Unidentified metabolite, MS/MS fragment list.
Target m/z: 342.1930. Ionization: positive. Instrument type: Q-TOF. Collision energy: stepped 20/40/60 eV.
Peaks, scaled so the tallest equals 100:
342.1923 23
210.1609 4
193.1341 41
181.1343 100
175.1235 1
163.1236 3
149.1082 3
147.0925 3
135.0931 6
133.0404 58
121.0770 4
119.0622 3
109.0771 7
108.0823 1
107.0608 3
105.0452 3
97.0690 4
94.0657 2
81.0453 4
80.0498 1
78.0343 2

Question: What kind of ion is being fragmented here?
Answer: [M+H]+
Question: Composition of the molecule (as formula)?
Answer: C18H23N5O2
Question: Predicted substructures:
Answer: amide, nitrile, pyrazole
Question: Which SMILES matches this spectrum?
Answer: CCn1nccc1C1OCCCC1CNC(=O)c1cc(C#N)[nH]c1C
Question: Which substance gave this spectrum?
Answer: 5-cyano-N-{[(2R,3S)-2-(1-ethyl-1H-pyrazol-5-yl)oxan-3-yl]methyl}-2-methyl-1H-pyrrole-3-carboxamide
